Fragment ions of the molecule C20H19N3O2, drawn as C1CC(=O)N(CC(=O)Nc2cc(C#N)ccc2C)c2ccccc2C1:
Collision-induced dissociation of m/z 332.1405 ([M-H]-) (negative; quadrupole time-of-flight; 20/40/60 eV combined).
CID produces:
116.0506 (5) C8H6N-
118.0661 (9) C8H8N-
130.0660 (3) C9H8N-
131.0616 (80) C8H7N2-
132.0461 (2) C8H6NO-
157.0406 (5) C9H5N2O-
160.0770 (19) C10H10NO-
174.0918 (4) C11H12NO-
200.0717 (3) C12H10NO2-
332.1405 (100) C20H18N3O2-
